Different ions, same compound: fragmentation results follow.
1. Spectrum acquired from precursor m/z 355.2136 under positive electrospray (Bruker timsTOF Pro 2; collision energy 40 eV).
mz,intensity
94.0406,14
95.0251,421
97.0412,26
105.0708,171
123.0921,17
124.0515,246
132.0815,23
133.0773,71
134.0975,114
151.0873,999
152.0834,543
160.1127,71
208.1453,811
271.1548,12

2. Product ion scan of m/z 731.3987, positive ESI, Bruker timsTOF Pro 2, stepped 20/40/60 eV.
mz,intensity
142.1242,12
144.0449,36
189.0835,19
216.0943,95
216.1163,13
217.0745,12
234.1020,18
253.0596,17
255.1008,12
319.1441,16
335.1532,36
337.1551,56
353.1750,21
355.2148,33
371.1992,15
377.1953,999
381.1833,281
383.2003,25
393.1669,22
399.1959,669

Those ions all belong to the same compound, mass 354.2063 from 355.2136 as [M+H]+; 354.2047 from 731.3987 as [2M+Na]+.
{"formula": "C20H26N4O2", "fragments": "from the [M+H]+ precursor, 208.1453 C11H18N3O+; 152.0834 C7H10N3O+; 151.0873 C8H11N2O+; 124.0515 C5H6N3O+; 95.0251 C4H3N2O+", "smiles": "CC(C)Cn1nccc1C(=O)N1CCCNC(=O)C1Cc1ccccc1"}
